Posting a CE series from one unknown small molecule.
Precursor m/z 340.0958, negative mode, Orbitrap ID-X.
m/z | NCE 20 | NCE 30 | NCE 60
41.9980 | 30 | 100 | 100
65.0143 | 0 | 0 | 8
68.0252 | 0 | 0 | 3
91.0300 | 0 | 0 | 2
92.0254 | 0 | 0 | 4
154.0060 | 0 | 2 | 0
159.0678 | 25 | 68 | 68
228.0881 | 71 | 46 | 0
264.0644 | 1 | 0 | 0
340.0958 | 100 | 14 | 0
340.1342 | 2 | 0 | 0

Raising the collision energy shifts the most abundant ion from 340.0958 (C17H15ClN5O-) to 41.9980 (CNO-).
1. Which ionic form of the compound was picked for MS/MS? [M-H]-
2. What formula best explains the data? C17H16ClN5O
3. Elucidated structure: O=C(NCCNc1cc(-n2cccc2)ncn1)c1ccccc1Cl
